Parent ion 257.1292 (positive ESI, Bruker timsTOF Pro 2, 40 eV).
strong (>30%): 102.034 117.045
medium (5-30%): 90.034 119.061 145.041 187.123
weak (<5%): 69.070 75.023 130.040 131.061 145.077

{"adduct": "[M+H-H2O]+", "formula": "C15H18N2O3", "smiles": "CCC(CC)(CC(=O)Nc1cccc(C#N)c1)C(=O)O"}
